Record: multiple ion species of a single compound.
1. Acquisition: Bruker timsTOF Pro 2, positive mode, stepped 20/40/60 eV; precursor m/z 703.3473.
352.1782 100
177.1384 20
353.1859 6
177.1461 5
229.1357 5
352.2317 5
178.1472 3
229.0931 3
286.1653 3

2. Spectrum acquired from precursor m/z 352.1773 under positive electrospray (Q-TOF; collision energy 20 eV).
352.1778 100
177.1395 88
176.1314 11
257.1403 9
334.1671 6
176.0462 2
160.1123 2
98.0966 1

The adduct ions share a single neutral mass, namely 351.1700 from 703.3473 as [2M+H]+; 351.1700 from 352.1773 as [M+H]+.
Elemental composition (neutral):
C19H21N5O2
Key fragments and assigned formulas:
from the [M+H]+ precursor, 334.1671 C19H20N5O+, 257.1403 C14H17N4O+, 177.1395 C11H17N2+, 176.1314 C11H16N2+
Translate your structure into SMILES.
Cn1ncc2c(O)c(C(=O)N3CCCCCC3c3ccncc3)cnc21
